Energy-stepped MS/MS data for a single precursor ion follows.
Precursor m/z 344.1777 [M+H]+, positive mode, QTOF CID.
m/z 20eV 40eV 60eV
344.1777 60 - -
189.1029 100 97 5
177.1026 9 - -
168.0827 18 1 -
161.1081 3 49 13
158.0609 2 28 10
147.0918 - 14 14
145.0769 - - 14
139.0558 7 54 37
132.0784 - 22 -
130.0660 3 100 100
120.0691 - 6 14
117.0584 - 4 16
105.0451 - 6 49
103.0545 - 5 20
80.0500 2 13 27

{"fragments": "168.0827 C9H11FNO+; 147.0918 C9H11N2+; 139.0558 C8H8FO+; 105.0451 C6H5N2+; 103.0545 C8H7+; 80.0500 C5H6N+", "formula": "C19H22FN3O2", "name": "(4S,5R)-4-({[(2-fluoro-3-methoxyphenyl)methyl]amino}methyl)-1-methyl-5-(pyridin-4-yl)pyrrolidin-2-one", "smiles": "COc1cccc(CNCC2CC(=O)N(C)C2c2ccncc2)c1F"}
